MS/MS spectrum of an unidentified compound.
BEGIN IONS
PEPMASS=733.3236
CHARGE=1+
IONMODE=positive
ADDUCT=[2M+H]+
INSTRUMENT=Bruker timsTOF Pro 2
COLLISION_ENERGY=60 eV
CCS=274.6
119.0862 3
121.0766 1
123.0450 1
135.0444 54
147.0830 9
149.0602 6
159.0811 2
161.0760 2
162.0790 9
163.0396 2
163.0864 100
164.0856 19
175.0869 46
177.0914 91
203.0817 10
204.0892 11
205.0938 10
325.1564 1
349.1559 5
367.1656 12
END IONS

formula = C21H22N2O4
smiles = CC1(C)Cc2cccc(OCC(=O)Nc3ccc4c(c3)NC(=O)CC4)c2O1
